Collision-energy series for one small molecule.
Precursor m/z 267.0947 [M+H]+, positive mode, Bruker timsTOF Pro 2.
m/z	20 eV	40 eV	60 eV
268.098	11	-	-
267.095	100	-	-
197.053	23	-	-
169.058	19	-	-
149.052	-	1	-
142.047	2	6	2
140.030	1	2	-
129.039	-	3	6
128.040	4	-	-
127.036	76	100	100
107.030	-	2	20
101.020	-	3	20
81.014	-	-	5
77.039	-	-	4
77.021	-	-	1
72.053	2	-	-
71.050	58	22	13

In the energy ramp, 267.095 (C13H13F2N2O2+) starts as the base peak and 127.036 (C7H5F2+) ends as it.
Question: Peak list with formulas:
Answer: 197.053 C9H7F2N2O+; 169.058 C8H7F2N2+; 127.036 C7H5F2+; 71.050 C4H7O+
Question: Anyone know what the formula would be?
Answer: C13H12F2N2O2
Question: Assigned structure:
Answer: Fc1cccc(F)c1Cc1noc(C2CCCO2)n1
